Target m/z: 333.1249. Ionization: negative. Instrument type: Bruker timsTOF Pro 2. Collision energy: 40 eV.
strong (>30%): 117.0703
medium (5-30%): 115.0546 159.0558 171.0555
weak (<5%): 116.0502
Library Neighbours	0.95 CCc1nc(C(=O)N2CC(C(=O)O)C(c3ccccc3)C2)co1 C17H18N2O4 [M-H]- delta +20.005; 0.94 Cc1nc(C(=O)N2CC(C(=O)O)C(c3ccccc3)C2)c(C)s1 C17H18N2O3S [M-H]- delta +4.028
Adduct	[M-H]-
Formula	C20H18N2O3
Smiles	N#CCc1cccc(C(=O)N2CC(C(=O)O)C(c3ccccc3)C2)c1
